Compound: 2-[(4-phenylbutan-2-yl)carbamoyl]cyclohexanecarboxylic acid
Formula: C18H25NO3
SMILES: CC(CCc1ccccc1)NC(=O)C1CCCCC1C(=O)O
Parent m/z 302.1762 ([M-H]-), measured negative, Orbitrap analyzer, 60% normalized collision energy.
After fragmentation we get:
productMz <- c(41.998, 109.066, 124.076, 126.092, 150.092, 152.071, 152.109, 255.127, 256.171, 258.187, 284.166)
height <- c(0.28, 0.08, 0.57, 0.38, 0.05, 0.25, 0.05, 0.07, 1.00, 0.08, 0.10)
ann <- c("CNO-", "C7H9O-", "C7H10NO-", "C7H12NO-", "C9H12NO-", "C8H10NO2-", "C9H14NO-", "C16H17NO2-", "C17H22NO-", "C17H24NO-", "C18H22NO2-")
